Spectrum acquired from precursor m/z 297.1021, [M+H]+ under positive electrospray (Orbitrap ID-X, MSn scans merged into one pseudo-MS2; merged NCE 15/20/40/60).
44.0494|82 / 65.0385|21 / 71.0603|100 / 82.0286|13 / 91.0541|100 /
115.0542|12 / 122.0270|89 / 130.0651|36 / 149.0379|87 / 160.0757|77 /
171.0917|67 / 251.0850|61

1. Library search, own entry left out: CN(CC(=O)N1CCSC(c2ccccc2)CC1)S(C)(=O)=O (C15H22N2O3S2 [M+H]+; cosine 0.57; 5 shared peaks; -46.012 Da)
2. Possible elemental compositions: C13H22Cl2O3 (+0.8 ppm), C10H10F2N8O (+0.9 ppm), C12H16N4O3S (+1.7 ppm); 21 CHNOPSFCl formulas within 5 ppm
3. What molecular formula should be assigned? C12H16N4O3S
4. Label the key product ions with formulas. 171.0917 C11H11N2+; 122.0270 C3H8NO2S+; 91.0541 C7H7+; 44.0494 C2H6N+
5. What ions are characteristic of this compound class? 91.0541 = benzyl/tropylium
6. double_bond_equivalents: 7
7. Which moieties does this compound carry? alcohol; sulfonamide; benzene ring
8. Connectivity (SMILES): CS(=O)(=O)NCCn1cc(C(O)c2ccccc2)nn1
